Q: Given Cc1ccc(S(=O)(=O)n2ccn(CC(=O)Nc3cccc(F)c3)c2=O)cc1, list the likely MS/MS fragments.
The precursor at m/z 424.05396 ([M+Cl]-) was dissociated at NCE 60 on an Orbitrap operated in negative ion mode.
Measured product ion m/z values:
(155.01628, 999) (63.96181, 208) [O2S-] (91.05461, 92) (41.99799, 84) [CNO-] (96.03221, 55) (97.00367, 54) (95.02436, 36) (196.04266, 33) (107.04953, 31) (188.06160, 25)
